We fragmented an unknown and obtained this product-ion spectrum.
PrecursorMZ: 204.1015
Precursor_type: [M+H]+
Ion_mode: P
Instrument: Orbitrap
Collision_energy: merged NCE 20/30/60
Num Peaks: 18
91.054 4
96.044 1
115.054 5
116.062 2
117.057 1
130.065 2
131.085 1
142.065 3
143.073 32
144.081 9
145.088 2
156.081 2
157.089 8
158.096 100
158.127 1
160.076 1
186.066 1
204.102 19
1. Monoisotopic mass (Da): 203.0946
2. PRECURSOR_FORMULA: C12H14NO2+
3. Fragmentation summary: 158.096 C11H12N+; 157.089 C11H11N+; 144.081 C10H10N+; 143.073 C10H9N+; 115.054 C9H7+
4. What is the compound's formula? C12H13NO2
5. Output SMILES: Cc1ccc2[nH]c(C)c(CC(=O)O)c2c1
